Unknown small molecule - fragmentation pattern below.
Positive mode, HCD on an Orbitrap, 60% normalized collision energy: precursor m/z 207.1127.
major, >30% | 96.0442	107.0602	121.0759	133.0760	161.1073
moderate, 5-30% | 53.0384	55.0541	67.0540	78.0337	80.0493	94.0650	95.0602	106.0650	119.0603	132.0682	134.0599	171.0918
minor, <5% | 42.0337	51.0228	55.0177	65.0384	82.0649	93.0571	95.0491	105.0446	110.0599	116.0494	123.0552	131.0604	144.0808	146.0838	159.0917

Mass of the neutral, [M+H]+ basis: 207.1127 - 1.0073 = 206.1054 Da
At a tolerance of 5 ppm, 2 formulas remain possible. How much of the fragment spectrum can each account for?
C11H14N2O2 -0.5 ppm, 99%
C6H15ClN6 +3.6 ppm, 8%
Assigning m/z 133.0760 as C8H9N2+ works for C11H14N2O2; the same peak has no subformula in C6H15ClN6.
On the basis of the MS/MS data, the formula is C11H14N2O2 (-0.5 ppm; 6 rings and double bonds).
What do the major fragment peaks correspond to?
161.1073 C10H13N2+, loss of formic acid (or H2O + CO) (CH2O2)
133.0760 C8H9N2+, loss of C3H6O2 (methyl acetate or propionic acid)
121.0759 C7H9N2+, loss of C4H6O2
119.0603 C7H7N2+, loss of C4H8O2
107.0602 C6H7N2+, loss of C5H8O2
96.0442 C5H6NO+, loss of C6H9NO
94.0650 C6H8N+, loss of C5H7NO2
78.0337 C5H4N+, loss of C6H11NO2
67.0540 C5H7+, loss of C6H8N2O2
Give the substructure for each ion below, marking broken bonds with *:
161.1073 *C1CCCN(c2ccccn2)C1
78.0337 *c1ccccn1
Spectrum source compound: O=C(O)C1CCCN(c2ccccn2)C1, C11H14N2O2.
